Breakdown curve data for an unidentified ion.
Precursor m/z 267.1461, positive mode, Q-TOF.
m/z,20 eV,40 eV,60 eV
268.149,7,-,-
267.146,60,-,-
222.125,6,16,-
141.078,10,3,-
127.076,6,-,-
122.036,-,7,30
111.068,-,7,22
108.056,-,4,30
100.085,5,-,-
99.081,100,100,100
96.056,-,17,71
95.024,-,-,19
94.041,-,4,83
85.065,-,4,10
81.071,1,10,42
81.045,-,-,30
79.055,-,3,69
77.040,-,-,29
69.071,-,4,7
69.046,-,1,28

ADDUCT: [M+H]+
FORMULA: C12H18N4O3
SMILES: CC1(C(=O)Nc2cnn(CC(N)=O)c2)CCCOC1
